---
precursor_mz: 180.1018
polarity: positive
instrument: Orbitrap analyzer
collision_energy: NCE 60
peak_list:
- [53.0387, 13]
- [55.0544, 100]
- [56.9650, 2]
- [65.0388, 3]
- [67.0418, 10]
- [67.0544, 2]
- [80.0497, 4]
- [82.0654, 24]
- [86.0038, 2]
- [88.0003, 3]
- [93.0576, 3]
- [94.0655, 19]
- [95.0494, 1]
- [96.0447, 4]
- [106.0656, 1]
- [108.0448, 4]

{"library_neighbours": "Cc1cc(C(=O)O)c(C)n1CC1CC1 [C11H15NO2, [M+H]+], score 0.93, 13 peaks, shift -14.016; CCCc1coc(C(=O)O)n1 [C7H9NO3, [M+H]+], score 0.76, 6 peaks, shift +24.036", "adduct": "[M+H]+", "neutral_mass": "179.0946", "formula": "C10H13NO2", "fragments": "94.0655 C6H8N+, 82.0654 C5H8N+, 55.0544 C4H7+", "smiles": "Cc1c(C(=O)O)ccn1CC1CC1"}
